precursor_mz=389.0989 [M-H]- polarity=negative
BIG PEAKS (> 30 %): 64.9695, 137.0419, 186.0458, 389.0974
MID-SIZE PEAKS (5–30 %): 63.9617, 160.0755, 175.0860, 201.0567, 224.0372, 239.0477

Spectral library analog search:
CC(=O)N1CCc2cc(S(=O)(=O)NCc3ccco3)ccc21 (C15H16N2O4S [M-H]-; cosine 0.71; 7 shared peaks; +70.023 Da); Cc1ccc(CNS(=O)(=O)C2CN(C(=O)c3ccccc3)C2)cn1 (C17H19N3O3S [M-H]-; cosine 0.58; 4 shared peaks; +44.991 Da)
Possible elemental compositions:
C11H18N8O6S (-2.1 ppm), C19H22N2O3S2 (-2.6 ppm), C13H21F3N2O6S (-2.7 ppm), C19H19F5OS (-3.8 ppm), C18H22Cl2F2N2O (-4.0 ppm); 86 CHNOPSFCl formulas within 5 ppm
Which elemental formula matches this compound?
C19H22N2O3S2
Major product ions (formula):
224.0372 C10H10NO3S-; 186.0458 C7H10N2O2S-; 160.0755 C10H10NO-; 137.0419 C8H9S-; 64.9695 HO2S-; 63.9617 O2S-
Annotation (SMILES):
O=C1CCCN1c1ccc(S(=O)(=O)NCc2csc3c2CCCC3)cc1
Compound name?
4-(2-oxopyrrolidin-1-yl)-N-(4,5,6,7-tetrahydro-1-benzothiophen-3-ylmethyl)benzenesulfonamide
MS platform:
Orbitrap ID-X
Energy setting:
merged NCE 20/45/60
